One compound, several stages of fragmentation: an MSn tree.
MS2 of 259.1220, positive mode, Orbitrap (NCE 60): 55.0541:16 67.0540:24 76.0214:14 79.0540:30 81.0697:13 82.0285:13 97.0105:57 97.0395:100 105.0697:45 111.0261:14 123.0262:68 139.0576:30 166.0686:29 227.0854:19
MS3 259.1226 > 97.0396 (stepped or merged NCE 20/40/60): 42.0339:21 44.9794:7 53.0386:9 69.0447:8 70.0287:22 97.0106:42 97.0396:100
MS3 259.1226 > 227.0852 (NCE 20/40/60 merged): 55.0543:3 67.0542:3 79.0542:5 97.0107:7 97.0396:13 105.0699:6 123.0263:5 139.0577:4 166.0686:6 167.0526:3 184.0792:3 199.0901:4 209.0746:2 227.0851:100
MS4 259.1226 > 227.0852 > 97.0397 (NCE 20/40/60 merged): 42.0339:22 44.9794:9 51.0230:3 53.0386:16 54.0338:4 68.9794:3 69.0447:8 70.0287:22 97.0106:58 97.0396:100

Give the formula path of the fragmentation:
C10H19N4O2S+ -(C6H14N2OS)-> C4H5N2O+
C10H19N4O2S+ -(H4N2)-> C10H15N2O2S+ -(C6H10OS)-> C4H5N2O+
Adduct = [M+H]+
Formula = C10H18N4O2S
Class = Organoheterocyclic compounds / Biotin and derivatives
Smiles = NNC(=O)CCCCC1SCC2NC(=O)NC21
